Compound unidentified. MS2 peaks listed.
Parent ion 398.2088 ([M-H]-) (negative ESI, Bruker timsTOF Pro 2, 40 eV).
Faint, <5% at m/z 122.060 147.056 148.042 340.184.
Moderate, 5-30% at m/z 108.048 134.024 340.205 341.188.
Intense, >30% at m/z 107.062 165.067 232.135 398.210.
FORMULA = C22H29N3O4
GROUPS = amide; benzene ring
SMILES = C12CC3CC(C1)CC(C(=O)NC(C)C(=O)Nc1cccc(OCC(N)=O)c1)(C3)C2
